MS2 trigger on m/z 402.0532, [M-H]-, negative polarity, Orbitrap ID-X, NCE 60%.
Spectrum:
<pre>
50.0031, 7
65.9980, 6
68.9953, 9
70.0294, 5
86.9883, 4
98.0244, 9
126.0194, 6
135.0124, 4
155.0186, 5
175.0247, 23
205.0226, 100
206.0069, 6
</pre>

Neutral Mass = 403.0603
Formula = C13H11F6N3O5
Rdbe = 7
Smiles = CC(O)(CNC(=O)C(F)(F)F)C(=O)Nc1ccc([N+](=O)[O-])c(C(F)(F)F)c1
Name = Topilutamide
